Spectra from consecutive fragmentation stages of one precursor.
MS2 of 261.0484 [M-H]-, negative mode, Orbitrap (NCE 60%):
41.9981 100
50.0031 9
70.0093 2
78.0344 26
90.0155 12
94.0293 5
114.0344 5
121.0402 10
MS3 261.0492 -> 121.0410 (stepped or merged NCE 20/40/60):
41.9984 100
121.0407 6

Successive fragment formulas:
C10H8F3N2O3- -(C4H3F3O2)-> C6H5N2O-
formula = C10H9F3N2O3
smiles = O=C(O)c1cccc(C(=O)NCCC(F)(F)F)n1
